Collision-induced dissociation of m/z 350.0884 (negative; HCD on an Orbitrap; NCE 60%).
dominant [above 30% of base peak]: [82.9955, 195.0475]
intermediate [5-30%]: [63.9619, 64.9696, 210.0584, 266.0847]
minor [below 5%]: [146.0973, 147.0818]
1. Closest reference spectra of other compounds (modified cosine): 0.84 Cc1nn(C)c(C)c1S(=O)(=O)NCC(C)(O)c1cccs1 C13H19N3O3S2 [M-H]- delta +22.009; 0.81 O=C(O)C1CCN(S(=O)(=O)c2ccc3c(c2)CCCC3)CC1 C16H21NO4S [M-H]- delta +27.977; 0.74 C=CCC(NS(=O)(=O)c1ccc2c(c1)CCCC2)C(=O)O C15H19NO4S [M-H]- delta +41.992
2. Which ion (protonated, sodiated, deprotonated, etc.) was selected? [M-H]-
3. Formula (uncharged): C17H21NO3S2
4. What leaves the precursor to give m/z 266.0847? C4H4S
5. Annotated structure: CC(O)(CNS(=O)(=O)c1ccc2c(c1)CCCC2)c1cccs1
